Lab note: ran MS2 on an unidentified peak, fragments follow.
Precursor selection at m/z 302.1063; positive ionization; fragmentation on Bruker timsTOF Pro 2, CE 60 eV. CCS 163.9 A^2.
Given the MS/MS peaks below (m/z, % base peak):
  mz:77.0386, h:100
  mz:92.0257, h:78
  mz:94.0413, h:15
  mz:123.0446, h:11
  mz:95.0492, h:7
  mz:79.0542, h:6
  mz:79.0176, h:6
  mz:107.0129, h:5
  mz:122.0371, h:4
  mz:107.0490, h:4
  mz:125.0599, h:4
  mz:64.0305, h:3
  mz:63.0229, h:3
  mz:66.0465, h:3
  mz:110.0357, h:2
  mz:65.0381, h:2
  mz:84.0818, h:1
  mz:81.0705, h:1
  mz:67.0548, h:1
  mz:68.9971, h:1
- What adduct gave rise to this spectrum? [M+H]+
- Which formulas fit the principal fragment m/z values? 94.0413 C6H6O+; 92.0257 C6H4O+; 77.0386 C6H5+
- Peak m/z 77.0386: C6H5+
- Loss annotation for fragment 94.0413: C7H14NO4S
- Which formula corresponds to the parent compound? C13H19NO5S
- Predicted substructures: methoxy; sulfonamide; benzene ring
- SMILES: C1CCOC1CNS(=O)(=O)c1cc(OC)ccc1OC
